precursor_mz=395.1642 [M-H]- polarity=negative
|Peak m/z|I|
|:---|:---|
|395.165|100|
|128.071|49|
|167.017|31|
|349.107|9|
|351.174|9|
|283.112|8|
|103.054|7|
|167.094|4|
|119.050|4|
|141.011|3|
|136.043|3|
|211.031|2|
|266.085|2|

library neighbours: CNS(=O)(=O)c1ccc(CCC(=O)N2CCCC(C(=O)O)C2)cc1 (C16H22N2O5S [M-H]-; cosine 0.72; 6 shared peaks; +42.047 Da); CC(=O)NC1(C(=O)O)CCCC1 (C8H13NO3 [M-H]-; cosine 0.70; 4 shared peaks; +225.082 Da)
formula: C19H28N2O5S
neutral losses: CO2 (carbon dioxide) to 351.174
smiles: c1cc(CCC(=O)N2CCC(C)(C(=O)O)C2)ccc1S(=O)(=O)N(CC)CC
instrument: Bruker timsTOF Pro 2
collision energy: stepped 20/40/60 eV
ccs: 186.1
